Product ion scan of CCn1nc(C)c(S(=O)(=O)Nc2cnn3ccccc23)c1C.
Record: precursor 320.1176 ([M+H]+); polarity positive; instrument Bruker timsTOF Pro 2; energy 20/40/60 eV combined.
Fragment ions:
mass/charge = 78.034, 96.068, 97.076, 105.045, 109.076, 124.100, 125.107, 132.056, 187.054, 189.070, 191.066, 320.119
norm. int. = 23, 4, 18, 66, 13, 14, 26, 57, 6, 100, 7, 27
assignment = C5H4N+, C5H8N2+, C5H9N2+, C6H5N2+, C6H9N2+, C7H12N2+, C7H13N2+, C7H6N3+, C7H11N2O2S+, C7H13N2O2S+, -, C14H18N5O2S+
CCS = 170.9
